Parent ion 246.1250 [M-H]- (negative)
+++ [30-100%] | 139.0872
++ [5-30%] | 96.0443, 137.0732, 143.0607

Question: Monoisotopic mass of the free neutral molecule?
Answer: 247.1321
Question: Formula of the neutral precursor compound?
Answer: C13H17N3O2
Question: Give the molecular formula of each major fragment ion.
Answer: 143.0607 C9H7N2-, 139.0872 C7H11N2O-, 137.0732 C7H9N2O-, 96.0443 C5H6NO-
Question: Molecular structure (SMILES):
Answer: O=C(NCc1ccc[nH]c1=O)C12CCC1CNC2
Question: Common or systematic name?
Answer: rac-(1R,5R)-N-[(2-oxo-1,2-dihydropyridin-3-yl)methyl]-3-azabicyclo[3.2.0]heptane-1-carboxamide
Question: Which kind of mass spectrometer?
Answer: Bruker timsTOF Pro 2
Question: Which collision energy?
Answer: 40 eV
Question: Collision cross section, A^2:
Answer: 169.4
